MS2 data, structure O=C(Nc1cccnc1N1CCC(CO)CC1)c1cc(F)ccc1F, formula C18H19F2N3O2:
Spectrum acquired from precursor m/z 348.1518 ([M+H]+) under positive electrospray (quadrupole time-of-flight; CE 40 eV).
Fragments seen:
mz,intensity,formula
93.046,123,
109.067,57,
110.072,102,
120.057,101,
122.072,999,
134.072,54,C7H8N3+
136.088,598,
141.016,150,C7H3F2O+
147.079,37,
148.088,84,
160.088,40,
161.095,37,
162.103,147,C9H12N3+
188.119,149,
190.135,441,
348.153,81,C18H20F2N3O2+
Collision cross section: 181.1
